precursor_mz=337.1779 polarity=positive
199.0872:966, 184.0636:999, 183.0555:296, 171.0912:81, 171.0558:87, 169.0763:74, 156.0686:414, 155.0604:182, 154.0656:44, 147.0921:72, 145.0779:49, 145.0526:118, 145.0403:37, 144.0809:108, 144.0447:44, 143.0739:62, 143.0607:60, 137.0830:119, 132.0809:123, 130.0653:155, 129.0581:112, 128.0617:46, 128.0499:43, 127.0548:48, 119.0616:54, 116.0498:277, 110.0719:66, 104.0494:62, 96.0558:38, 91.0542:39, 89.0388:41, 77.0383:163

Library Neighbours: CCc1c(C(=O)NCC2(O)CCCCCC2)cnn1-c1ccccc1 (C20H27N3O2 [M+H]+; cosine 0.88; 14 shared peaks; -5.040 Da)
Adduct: [M+H]+
Formula: C18H20N6O
Groups: amide; benzene ring; pyrazole
Smiles: CCc1c(C(=O)N2CCn3c(C)nnc3C2)cnn1-c1ccccc1
Instrument: Bruker timsTOF Pro 2
Collision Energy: 60 eV
Ccs: 186.4
